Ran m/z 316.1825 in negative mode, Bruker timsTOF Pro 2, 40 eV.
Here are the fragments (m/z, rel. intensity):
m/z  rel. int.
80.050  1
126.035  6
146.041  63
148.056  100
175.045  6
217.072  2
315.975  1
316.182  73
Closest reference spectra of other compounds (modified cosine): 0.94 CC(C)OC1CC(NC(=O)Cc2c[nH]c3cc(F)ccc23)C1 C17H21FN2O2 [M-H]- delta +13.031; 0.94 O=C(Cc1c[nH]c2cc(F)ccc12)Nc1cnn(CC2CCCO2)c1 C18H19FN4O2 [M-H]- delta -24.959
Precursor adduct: [M-H]-
Q: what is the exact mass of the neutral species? 317.1903
Candidate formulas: C18H24FN3O (-1.8 ppm), C10H26ClF2N7 (-2.7 ppm), C11H21F2N9 (+3.1 ppm), C16H29FNO2P (-7.0 ppm), C10H23N9O3 (-8.2 ppm); 18 CHNOPSFCl formulas within 10 ppm
Elemental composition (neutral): C18H24FN3O
Precursor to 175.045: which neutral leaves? C8H17N2
Assigned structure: CC(C)N1CCC(NC(=O)Cc2c[nH]c3cc(F)ccc23)CC1
So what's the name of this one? 2-(6-fluoro-1H-indol-3-yl)-N-[1-(propan-2-yl)piperidin-4-yl]acetamide
